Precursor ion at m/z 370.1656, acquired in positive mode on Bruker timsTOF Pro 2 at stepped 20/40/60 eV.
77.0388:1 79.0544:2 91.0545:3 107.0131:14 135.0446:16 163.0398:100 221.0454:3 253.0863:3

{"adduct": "[M+H]+", "candidate_formulas": "C18H24FNO6 (-1.2 ppm), C21H23NO5 (+1.9 ppm), C15H25F2NO7 (-4.3 ppm), C11H27N7O3S2 (-9.1 ppm); 67 CHNOPSFCl formulas within 10 ppm", "formula": "C21H23NO5", "fragments": "163.0398 C9H7O3+; 135.0446 C8H7O2+; 107.0131 C6H3O2+; 91.0545 C7H7+", "diagnostic_ions": "91.0545 = benzyl/tropylium", "smiles": "CC(C)N(Cc1ccccc1)C(=O)COC(=O)c1ccc2c(c1)OCCO2"}
